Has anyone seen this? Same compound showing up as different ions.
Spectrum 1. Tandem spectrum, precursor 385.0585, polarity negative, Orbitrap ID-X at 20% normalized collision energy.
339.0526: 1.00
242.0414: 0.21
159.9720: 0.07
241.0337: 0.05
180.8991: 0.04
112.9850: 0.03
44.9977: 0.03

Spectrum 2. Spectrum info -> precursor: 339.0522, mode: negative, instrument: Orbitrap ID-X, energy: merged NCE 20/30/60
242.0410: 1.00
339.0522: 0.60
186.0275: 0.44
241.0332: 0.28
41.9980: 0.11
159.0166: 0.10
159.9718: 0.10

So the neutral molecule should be 340.0603 from 385.0585 as [M+HCOO]-; 340.0595 from 339.0522 as [M-H]-.
{"formula": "C14H11F3N4OS", "fragments": "from the [M-H]- precursor, 186.0275 C7H3F3N3-; 41.9980 CNO-", "smiles": "O=C(Cc1ccsc1)NCc1nnc2cc(C(F)(F)F)ccn12"}
